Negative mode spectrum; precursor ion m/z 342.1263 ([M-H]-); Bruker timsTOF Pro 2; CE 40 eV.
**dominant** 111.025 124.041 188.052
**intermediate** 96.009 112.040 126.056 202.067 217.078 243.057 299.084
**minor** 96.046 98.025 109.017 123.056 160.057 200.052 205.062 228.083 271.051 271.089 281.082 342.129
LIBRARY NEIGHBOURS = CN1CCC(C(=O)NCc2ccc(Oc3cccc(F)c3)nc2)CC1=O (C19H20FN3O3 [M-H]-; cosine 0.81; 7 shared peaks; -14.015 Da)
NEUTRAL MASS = 343.1332
CANDIDATE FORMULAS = C18H18FN3O3 (+1.0 ppm), C15H23Cl2N5 (+1.5 ppm), C10H22FN5O5S (+2.9 ppm), C17H23ClFNO3 (-4.3 ppm); 57 CHNOPSFCl formulas within 10 ppm
FORMULA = C18H18FN3O3
SMILES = CN1CC(C(=O)NCc2ccnc(Oc3ccc(F)cc3)c2)CC1=O
